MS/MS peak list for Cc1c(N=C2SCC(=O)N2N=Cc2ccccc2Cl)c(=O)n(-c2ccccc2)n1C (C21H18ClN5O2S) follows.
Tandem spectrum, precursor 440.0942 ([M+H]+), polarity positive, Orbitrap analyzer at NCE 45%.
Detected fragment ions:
56.0492; 56,
83.0600; 77 C4H7N2+,
104.0491; 49 C7H6N+,
182.0380; 25 C7H8N3OS+,
182.0560; 36,
183.0461; 22,
202.0973; 45,
216.1133; 31 C12H14N3O+,
229.1086; 28 C12H13N4O+,
230.0926; 100,
302.0837; 22,
440.0955; 27 C21H19ClN5O2S+
